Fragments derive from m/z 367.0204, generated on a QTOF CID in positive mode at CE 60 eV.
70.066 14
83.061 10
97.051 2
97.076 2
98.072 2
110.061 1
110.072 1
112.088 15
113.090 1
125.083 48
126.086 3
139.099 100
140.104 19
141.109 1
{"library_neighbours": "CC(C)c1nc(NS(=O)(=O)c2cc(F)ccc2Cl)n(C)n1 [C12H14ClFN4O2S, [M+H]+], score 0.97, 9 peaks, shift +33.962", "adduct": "[M+H]+", "candidate_formulas": "C10H20ClO6PS2 (+1.0 ppm), C12H13Cl2FN4O2S (+3.0 ppm), C11H7FN8O2S2 (+3.8 ppm), C13H5F3N6O2S (-4.2 ppm), C14H7F5O6 (-8.6 ppm); 172 CHNOPSFCl formulas within 10 ppm", "formula": "C12H13Cl2FN4O2S", "precursor_ion": "C12H14Cl2FN4O2S+", "fragments": "112.088 C5H10N3+", "groups": "sulfonamide, benzene ring, aryl fluoride, aryl chloride", "smiles": "CC(C)c1nc(NS(=O)(=O)c2c(Cl)cc(F)cc2Cl)n(C)n1"}
